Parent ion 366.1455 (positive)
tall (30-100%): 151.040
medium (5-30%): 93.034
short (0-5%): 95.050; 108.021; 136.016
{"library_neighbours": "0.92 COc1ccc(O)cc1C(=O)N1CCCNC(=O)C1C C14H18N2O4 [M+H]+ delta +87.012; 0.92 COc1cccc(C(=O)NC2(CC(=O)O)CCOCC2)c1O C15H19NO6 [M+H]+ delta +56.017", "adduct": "[M+H]+", "formula": "C20H19N3O4", "precursor_ion": "C20H20N3O4+", "fragments": "151.040 C8H7O3+, 108.021 C4H2N3O+, 93.034 C6H5O+", "smiles": "COc1ccc(O)cc1C(=O)N1Cc2ccccc2CC1c1nnc(C)o1", "name": "4-methoxy-3-[3-(5-methyl-1,3,4-oxadiazol-2-yl)-1,2,3,4-tetrahydroisoquinoline-2-carbonyl]phenol", "instrument": "Bruker timsTOF Pro 2", "collision_energy": "40 eV", "ccs": "180.3"}
